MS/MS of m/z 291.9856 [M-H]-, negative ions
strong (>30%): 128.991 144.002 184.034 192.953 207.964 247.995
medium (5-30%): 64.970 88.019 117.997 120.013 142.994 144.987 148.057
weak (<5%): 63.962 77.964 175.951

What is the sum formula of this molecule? C10H9ClFNO4S. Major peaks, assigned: 247.995 C9H8ClFNO2S-; 207.964 C6H4ClFNO2S-; 192.953 C6H3ClFO2S-; 128.991 C6H3ClF-; 64.970 HO2S-. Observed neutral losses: CO2 (carbon dioxide) to 247.995. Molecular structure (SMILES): O=C1CC(NS(=O)(=O)c2cc(F)cc(Cl)c2)CO1. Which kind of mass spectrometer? Bruker timsTOF Pro 2. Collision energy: 40 eV. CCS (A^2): 155.2.
